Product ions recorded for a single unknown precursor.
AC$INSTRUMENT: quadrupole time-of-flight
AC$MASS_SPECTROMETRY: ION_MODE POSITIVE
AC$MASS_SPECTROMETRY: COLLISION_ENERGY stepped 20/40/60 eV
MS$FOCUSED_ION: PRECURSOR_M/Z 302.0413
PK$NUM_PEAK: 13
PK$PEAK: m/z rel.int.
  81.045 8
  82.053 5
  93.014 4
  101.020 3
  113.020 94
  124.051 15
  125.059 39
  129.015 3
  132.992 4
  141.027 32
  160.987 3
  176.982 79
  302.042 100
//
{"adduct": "[M+H]+", "precursor_ion": "C11H10F2N3O3S+", "fragments": "176.982 C6H3F2O2S+, 124.051 C5H6N3O+, 113.020 C6H3F2+, 82.053 C4H6N2+, 81.045 C4H5N2+", "formula": "C11H9F2N3O3S", "rdbe": "8", "smiles": "N(c1nnc(C2CC2)o1)S(=O)(=O)c1cccc(F)c1F"}
